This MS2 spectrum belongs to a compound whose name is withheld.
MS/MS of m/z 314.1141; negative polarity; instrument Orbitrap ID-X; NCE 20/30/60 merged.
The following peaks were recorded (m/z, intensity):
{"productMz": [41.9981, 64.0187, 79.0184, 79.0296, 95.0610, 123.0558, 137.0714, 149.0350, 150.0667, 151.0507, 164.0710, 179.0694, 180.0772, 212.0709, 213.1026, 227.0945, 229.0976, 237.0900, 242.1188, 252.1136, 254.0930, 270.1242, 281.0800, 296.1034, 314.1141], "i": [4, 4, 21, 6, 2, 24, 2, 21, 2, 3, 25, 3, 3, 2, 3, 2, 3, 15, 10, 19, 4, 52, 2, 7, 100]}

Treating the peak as [M-H]- leaves a neutral of 314.1141 + 1.0073 = 315.1214 Da.
The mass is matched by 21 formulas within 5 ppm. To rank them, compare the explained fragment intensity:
C16H17N3O4 -1.7 ppm, 96%
C9H17N9O2S -3.9 ppm, 84%
C11H18ClN7O2 +1.0 ppm, 65%
C8H19ClFN7O3 -2.6 ppm, 64%
Given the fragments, C16H17N3O4 is the most plausible formula (-1.7 ppm; RDBE 10).
Observed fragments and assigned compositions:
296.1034 C16H14N3O3-, loss of water (H2O)
270.1242 C15H16N3O2-, loss of carbon dioxide (CO2)
252.1136 C15H14N3O-, loss of CH2O3
164.0710 C9H10NO2-, loss of C7H6N2O2
149.0350 C7H5N2O2-, loss of C9H11NO2
123.0558 C6H7N2O-, loss of C10H9NO3
79.0296 C4H3N2-, loss of C12H13NO4
Bond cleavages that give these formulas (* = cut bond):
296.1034 *C(=O)c1ccc(CN(C)C(=O)c2c(C)c(C)n[nH]c2=O)cc1
270.1242 *c1ccc(CN(C)C(=O)c2c(C)c(C)n[nH]c2=O)cc1
164.0710 *N(C)Cc1ccc(C(=O)O)cc1
149.0350 *C(=O)c1c(C)c(C)n[nH]c1=O
In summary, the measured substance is Cc1n[nH]c(=O)c(C(=O)N(C)Cc2ccc(C(=O)O)cc2)c1C, of composition C16H17N3O4.
